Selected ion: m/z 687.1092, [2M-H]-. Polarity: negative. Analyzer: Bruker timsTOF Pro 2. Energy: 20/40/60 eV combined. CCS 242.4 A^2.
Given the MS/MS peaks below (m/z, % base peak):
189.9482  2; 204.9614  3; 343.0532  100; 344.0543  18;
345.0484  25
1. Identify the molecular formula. C14H17ClN2O4S
2. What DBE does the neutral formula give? 7
3. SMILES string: CN(C)C(CNS(=O)(=O)c1ccc(Cl)c(O)c1)c1ccco1
